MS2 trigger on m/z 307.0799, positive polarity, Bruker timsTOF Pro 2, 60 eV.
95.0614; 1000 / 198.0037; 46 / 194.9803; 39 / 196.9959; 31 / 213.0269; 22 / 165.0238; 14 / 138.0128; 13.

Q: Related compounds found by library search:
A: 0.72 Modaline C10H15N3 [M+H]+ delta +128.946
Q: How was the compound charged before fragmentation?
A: [M+H]+
Q: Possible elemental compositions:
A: C14H9F3N4O (-0.7 ppm), C12H14N6S2 (+1.6 ppm), C17H8F2N4 (+3.0 ppm), C9H7FN10O2 (-3.7 ppm); 67 CHNOPSFCl formulas within 10 ppm
Q: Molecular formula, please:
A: C12H14N6S2
Q: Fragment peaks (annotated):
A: 198.0037 C6H6N4S2+, 194.9803 C6H3N4S2+, 95.0614 C5H7N2+
Q: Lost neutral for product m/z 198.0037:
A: C6H9N2
Q: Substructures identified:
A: thioether; pyrazole; thiazole; pyrimidine
Q: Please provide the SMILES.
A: CSc1nc2ncnc(N(C)Cc3cnn(C)c3)c2s1
Q: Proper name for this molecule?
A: N-methyl-N-[(1-methyl-1H-pyrazol-4-yl)methyl]-2-(methylsulfanyl)-[1,3]thiazolo[4,5-d]pyrimidin-7-amine
